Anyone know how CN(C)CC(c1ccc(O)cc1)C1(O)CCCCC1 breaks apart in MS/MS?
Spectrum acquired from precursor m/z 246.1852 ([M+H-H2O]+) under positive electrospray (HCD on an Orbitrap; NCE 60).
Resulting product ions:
mz: [46.0650, 58.0649, 69.0698, 79.0539, 81.0697, 95.0487, 105.0695, 107.0489, 133.0645, 145.0644, 159.0798]
intensity: [3.1, 100.0, 2.1, 6.7, 5.0, 2.3, 8.9, 38.7, 12.2, 3.0, 3.1]
